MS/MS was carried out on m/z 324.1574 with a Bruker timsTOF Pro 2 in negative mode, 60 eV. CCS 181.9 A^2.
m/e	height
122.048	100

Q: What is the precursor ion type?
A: [M+HCOO]-
Q: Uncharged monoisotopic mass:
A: 279.1583
Q: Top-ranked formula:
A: C14H21N3O3
Q: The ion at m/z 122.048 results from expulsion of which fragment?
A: C9H16NO4
Q: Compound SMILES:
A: COc1ncc(C)cc1NC(=O)NC1(C)CCOCC1
